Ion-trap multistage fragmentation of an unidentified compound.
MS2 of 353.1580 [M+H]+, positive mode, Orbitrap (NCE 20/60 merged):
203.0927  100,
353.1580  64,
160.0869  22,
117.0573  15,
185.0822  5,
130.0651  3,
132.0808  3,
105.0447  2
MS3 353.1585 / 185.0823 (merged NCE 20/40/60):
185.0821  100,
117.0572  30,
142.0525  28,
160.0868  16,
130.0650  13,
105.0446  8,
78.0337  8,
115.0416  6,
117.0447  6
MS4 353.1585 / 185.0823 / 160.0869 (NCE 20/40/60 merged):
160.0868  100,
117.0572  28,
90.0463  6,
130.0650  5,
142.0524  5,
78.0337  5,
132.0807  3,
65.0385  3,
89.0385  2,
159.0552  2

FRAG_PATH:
C17H20F3N4O+, minus C7H11F3O gives C10H9N4+
Question: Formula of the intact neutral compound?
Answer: C17H19F3N4O
Question: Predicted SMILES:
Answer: Cn1nc(-c2cccnc2)cc1C(=O)NC1(C(F)(F)F)CCCCC1
